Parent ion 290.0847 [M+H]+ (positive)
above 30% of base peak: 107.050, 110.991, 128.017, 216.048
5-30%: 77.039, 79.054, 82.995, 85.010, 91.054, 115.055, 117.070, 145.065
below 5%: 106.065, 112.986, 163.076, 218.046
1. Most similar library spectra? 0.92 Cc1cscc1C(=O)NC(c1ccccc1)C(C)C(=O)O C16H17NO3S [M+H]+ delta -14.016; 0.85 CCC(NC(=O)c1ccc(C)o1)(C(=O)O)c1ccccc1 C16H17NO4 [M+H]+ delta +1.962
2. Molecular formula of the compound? C15H15NO3S
3. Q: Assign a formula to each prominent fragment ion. 216.048 C12H10NOS+, 128.017 C5H6NOS+, 110.991 C5H3OS+
4. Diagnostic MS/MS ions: 91.054 = benzyl/tropylium, 77.039 = phenyl
5. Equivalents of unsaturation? 9
6. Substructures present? carboxylic acid; amide; benzene ring; thiophene
7. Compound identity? 2-methyl-3-phenyl-3-[(thiophen-2-yl)formamido]propanoic acid
8. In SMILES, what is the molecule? CC(C(=O)O)C(NC(=O)c1cccs1)c1ccccc1
9. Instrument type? Bruker timsTOF Pro 2
10. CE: 20/40/60 eV combined
11. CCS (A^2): 162.1
